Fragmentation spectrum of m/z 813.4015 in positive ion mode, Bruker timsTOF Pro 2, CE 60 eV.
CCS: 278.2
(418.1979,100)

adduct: [2M+Na]+
neutral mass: 395.2070
formula: C20H25N7O2
